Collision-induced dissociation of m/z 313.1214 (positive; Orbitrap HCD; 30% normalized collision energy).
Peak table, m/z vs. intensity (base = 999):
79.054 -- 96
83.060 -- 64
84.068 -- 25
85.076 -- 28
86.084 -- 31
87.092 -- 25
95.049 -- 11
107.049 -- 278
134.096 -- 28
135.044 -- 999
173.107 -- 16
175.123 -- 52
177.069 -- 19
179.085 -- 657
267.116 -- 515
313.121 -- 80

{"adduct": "[M+H]+", "neutral_losses": "CH2O2 (formic acid (or H2O + CO)) to 267.116", "formula": "C14H20N2O4S", "smiles": "OC(=O)C(c1ccccc1)N1CCN(S(=O)(=O)CC)CC1"}
